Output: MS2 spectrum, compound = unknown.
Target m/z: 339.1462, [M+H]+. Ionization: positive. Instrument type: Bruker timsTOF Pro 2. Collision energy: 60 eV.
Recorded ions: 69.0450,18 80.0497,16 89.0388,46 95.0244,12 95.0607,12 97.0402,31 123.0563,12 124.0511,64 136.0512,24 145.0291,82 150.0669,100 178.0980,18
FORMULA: C18H18N4O3
SMILES: O=C(NC1CCCN(c2ncc[nH]c2=O)C1)c1cc2ccccc2o1
